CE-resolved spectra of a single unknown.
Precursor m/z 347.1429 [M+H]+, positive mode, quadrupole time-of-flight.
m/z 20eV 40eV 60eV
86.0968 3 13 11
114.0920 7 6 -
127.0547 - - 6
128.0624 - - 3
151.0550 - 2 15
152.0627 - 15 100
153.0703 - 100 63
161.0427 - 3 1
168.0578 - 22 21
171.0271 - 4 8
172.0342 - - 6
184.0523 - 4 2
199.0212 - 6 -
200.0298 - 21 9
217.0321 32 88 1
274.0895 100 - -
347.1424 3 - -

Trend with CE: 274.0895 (C15H16NO2S+) dominant early, 152.0627 (C12H8+) dominant late.
fragments	274.0895 C15H16NO2S+; 217.0321 C12H9O2S+; 200.0298 C12H8OS+; 153.0703 C12H9+; 152.0627 C12H8+; 151.0550 C12H7+; 86.0968 C5H12N+
formula	C18H22N2O3S
smiles	CN(C)C(=O)C(C)(C)NS(=O)(=O)c1ccccc1-c1ccccc1
